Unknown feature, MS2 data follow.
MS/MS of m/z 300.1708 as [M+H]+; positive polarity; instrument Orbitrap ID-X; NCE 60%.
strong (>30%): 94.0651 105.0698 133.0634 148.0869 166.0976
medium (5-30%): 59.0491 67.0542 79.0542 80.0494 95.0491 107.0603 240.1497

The [M+H]+ assignment implies a neutral mass of 300.1708 - 1.0073 = 299.1635 Da.
My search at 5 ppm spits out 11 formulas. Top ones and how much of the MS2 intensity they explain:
C17H21N3O2 +0.5 ppm, 100%
C10H21N9S -1.8 ppm, 72%
C14H22FN3O3 -3.3 ppm, 94%
Taking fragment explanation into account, C17H21N3O2 ranks highest (+0.5 ppm; RDBE 9).
My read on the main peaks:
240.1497 C15H18N3+, loss of C2H4O2
166.0976 C8H12N3O+, loss of C9H10O
148.0869 C8H10N3+, loss of C9H12O2
133.0634 C7H7N3+, loss of C10H15O2
107.0603 C6H7N2+, loss of C11H15NO2
105.0698 C8H9+, loss of C9H13N3O2
79.0542 C6H7+, loss of C11H15N3O2
Substructure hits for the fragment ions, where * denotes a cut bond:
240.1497 *C1CCc2nnc(Cc3ccccc3C)n2CC1
166.0976 *C(=O)C1CCc2nnc(*)n2CC1
148.0869 *Cc1nnc2n1CCC(*)CC2
133.0634 *c1nnc2n1CCC(*)CC2
Correct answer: COC(=O)C1CCc2nnc(Cc3ccccc3C)n2CC1 with formula C17H21N3O2
